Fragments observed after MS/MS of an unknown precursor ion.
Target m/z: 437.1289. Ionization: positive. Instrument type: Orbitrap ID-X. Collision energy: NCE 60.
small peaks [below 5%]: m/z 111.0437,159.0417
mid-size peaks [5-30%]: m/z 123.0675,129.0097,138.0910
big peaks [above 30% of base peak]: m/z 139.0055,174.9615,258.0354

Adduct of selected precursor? [M+H]+
Formula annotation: C21H25ClN2O4S
Structural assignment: c1(Cl)ccc(S(=O)(=O)N2CCCCC2CC(=O)Nc2cc(C)ccc2OC)cc1
